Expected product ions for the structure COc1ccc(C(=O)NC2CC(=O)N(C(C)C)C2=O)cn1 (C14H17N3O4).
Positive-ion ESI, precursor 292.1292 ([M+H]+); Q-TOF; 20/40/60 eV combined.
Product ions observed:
mz 95.0130 abund 8 C5H3O2+
mz 98.0239 abund 4 C4H4NO2+
mz 108.0446 abund 10 C6H6NO+
mz 109.0522 abund 9 C6H7NO+
mz 122.0242 abund 5 C6H4NO2+
mz 136.0398 abund 100 C7H6NO2+
mz 153.0661 abund 7 C7H9N2O2+
mz 163.0501 abund 5 C8H7N2O2+
mz 177.0658 abund 4 C9H9N2O2+
mz 179.0815 abund 5 C9H11N2O2+
mz 205.0612 abund 14 C10H9N2O3+
mz 292.1299 abund 39 C14H18N3O4+
CCS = 176.6
